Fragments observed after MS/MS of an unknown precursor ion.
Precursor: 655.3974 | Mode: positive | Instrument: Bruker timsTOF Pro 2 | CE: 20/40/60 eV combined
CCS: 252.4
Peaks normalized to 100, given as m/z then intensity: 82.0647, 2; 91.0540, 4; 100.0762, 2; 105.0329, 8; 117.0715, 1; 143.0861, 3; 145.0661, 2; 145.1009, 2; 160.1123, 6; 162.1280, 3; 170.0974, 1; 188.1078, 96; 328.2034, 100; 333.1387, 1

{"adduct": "[2M+H]+", "precursor_ion": "C38H51N6O4+", "formula": "C19H25N3O2", "name": "N-[3-methyl-5-(propan-2-yl)-1,2-oxazol-4-yl]-2-phenylpiperidine-1-carboxamide", "smiles": "Cc1noc(C(C)C)c1NC(=O)N1CCCCC1c1ccccc1"}
